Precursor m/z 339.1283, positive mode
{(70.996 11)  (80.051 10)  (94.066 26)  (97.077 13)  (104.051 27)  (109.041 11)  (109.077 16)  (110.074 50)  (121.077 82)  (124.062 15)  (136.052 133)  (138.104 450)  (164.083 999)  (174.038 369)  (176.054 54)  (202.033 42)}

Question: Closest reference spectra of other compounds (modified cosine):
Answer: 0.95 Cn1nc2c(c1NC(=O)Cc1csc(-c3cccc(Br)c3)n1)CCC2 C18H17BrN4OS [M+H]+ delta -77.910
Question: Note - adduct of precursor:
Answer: [M+H]+
Question: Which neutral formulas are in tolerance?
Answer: C18H18N4OS (+2.6 ppm), C10H22F4N4S2 (-3.5 ppm), C14H24Cl2F4 (+5.6 ppm), C12H18ClF3N6 (-6.9 ppm); 71 CHNOPSFCl formulas within 10 ppm
Question: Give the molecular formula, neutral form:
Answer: C18H18N4OS
Question: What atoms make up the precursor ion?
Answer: C18H19N4OS+
Question: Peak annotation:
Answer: 174.038 C10H8NS+; 164.083 C8H10N3O+; 138.104 C7H12N3+; 136.052 C6H6N3O+; 121.077 C7H9N2+
Question: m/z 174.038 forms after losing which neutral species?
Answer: C8H11N3O
Question: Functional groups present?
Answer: amide; benzene ring; pyrazole; thiazole
Question: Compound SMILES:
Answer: n1c2c(c(NC(=O)Cc3csc(-c4ccccc4)n3)n1C)CCC2
Question: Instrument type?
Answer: Bruker timsTOF Pro 2
Question: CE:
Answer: 40 eV
Question: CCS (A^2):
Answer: 181.2
